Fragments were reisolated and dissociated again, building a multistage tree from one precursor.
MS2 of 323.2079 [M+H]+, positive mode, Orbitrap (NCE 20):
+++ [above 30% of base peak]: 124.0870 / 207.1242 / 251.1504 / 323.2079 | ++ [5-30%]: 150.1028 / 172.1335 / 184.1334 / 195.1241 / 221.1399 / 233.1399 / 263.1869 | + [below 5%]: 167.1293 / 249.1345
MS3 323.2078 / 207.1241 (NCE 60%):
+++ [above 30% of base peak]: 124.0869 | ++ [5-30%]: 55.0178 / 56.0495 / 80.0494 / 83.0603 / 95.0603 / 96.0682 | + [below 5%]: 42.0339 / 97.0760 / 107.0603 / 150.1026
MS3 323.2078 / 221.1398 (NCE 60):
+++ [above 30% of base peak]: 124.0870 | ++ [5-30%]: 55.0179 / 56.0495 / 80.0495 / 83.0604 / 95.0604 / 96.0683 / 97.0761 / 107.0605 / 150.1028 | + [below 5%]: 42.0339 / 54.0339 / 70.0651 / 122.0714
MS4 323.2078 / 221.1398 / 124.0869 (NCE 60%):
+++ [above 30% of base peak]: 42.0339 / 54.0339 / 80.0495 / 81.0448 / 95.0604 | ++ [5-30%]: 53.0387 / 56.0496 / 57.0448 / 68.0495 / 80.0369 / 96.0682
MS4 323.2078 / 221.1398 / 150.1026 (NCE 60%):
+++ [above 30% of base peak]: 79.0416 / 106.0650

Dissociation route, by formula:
C16H27N4O3+, minus C6H12O2 gives C10H15N4O+
C16H27N4O3+, minus C5H10O2 gives C11H17N4O+, minus C5H7NO gives C6H10N3+
C16H27N4O3+, minus C5H10O2 gives C11H17N4O+, minus C3H5NO gives C8H12N3+
Q: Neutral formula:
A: C16H26N4O3
Q: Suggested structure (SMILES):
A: Cc1cc(N2CCC(N3CC(CO)OC(C)(C)C3)C2=O)n(C)n1
